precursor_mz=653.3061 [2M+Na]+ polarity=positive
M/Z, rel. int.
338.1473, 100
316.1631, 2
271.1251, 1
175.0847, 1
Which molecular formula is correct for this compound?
C17H21N3O3
Product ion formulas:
338.1473 C17H21N3NaO3+
Structure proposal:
Cc1ccc(NC(=O)C(N)C2CCOCC2)cc1-c1ncco1
MS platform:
Bruker timsTOF Pro 2
Collision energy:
40 eV
CCS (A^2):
241.5
